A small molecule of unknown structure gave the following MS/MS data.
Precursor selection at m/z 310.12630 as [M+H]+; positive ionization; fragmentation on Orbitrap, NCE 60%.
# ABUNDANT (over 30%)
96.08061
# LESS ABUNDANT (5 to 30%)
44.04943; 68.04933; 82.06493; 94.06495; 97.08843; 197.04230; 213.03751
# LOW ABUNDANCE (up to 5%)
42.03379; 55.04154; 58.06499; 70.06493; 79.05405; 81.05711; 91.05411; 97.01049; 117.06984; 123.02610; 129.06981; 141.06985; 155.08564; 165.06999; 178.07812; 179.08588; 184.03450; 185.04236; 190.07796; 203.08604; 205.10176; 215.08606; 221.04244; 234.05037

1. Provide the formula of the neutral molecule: C19H19NOS
2. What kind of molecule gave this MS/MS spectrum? Organoheterocyclic compounds > Cycloheptathiophenes
3. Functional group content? ketone, tertiary amine, benzene ring, thiophene
4. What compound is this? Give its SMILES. CN1CCC(=C2c3ccccc3CC(=O)c3sccc32)CC1
5. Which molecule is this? ketotifen
